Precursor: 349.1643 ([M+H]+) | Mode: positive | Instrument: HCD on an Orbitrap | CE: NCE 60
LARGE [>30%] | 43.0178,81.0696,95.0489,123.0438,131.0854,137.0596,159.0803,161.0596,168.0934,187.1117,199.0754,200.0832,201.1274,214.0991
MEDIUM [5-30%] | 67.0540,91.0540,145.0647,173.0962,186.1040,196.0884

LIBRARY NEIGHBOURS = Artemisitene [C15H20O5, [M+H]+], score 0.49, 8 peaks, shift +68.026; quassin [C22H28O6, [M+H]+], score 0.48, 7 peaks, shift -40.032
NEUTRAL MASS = 348.1573
CANDIDATE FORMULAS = C19H24O6 (-0.8 ppm), C15H20F4N4O (-0.9 ppm), C20H28OS2 (-3.3 ppm), C8H17F5N10 (+3.6 ppm); 32 CHNOPSFCl formulas within 5 ppm
FORMULA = C19H24O6
RDBE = 8
SMILES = C12C(=O)c3occ(C)c3C(OC(C)=O)C1(C)C(C)CCC2OC(C)=O
